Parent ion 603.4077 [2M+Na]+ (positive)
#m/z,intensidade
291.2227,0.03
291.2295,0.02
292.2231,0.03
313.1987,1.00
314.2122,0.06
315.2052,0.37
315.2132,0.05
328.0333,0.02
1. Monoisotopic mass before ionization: 290.2107
2. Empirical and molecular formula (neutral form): C16H26N4O
3. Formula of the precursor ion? C32H52N8NaO2+
4. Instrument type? Bruker timsTOF Pro 2
5. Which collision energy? 20 eV
6. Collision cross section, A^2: 248.1
